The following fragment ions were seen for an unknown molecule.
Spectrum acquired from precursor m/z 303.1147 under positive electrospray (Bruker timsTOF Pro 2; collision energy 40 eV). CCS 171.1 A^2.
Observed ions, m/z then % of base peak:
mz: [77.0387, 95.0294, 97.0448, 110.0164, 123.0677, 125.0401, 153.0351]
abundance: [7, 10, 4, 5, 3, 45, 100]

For [M+H]+ the neutral molecule weighs 303.1147 - 1.0073 = 302.1074.
Accurate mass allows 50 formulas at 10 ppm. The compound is C16H15FN2O3 (+2.5 ppm, 10 rings plus double bonds).
Top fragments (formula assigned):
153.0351 C8H6FO2+, loss of C8H10N2O
125.0401 C7H6FO+, loss of C9H10N2O2
110.0164 C6H3FO+, loss of C10H13N2O2
97.0448 C6H6F+, loss of C10H10N2O3
95.0294 C6H4F+, loss of C10H12N2O3
77.0387 C6H5+, loss of C10H11FN2O3; phenyl
Fragmentation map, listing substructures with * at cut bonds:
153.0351 *C(=O)c1ccc(F)c(OC)c1
125.0401 *c1ccc(F)c(OC)c1
110.0164 *Oc1cc(*)ccc1F
97.0448 *c1ccc(F)c(*)c1
We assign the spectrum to 1-(4-fluoro-3-methoxybenzoyl)-7-methyl-1H,2H,3H-pyrido[2,3-b][1,4]oxazine, formula C16H15FN2O3, SMILES COc1cc(C(=O)N2CCOc3ncc(C)cc32)ccc1F.
